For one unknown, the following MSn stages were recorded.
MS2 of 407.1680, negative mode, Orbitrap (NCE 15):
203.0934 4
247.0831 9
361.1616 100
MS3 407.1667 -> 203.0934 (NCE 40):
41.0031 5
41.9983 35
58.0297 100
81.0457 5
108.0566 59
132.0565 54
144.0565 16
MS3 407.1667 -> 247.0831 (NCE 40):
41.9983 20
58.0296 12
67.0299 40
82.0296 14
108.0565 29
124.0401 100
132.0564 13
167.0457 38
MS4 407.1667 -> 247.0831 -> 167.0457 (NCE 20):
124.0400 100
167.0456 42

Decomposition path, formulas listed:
C17H23N6O6- -(C7H12N2O5)-> C10H11N4O-
C17H23N6O6- -(C6H12N2O3)-> C11H11N4O3- -(C4H4N2)-> C7H7N2O3-
Question: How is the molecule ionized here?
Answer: [M+HCOO]-
Question: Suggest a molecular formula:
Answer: C16H22N6O4
Question: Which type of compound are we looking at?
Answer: Organic acids and derivatives > Carboxylic acids and derivatives > Amino acids, peptides, and analogues
Question: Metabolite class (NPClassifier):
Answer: Amino acids and Peptides / Small peptides
Question: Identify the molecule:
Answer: protirelin
Question: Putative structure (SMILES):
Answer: NC(=O)C1CCCN1C(=O)C(Cc1cnc[nH]1)NC(=O)C1CCC(=O)N1
